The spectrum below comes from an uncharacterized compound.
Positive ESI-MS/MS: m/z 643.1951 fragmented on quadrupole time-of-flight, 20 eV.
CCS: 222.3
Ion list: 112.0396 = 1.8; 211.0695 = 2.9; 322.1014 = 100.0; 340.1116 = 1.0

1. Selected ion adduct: [2M+H]+
2. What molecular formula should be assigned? C12H14F3N3O4
3. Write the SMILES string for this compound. COC1(C(F)(F)F)CN(C(=O)NCc2ccc(C(N)=O)o2)C1
